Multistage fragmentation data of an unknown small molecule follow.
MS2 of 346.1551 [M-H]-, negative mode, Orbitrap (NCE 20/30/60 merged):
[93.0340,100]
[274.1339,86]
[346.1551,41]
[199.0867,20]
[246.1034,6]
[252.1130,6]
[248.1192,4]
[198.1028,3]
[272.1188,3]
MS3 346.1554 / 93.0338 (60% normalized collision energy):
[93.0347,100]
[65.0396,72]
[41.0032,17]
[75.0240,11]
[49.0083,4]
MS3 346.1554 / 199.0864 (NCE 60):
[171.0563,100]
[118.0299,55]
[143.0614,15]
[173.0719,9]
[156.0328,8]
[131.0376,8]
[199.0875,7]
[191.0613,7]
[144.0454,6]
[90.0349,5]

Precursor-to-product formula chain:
C21H20N3O2-, minus C15H15N3O gives C6H5O-
- What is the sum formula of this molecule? C21H21N3O2
- Structure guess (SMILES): c1ccccc1OC(C)C(=O)Nc1cccc(-c2cnc3n2CCC3)c1
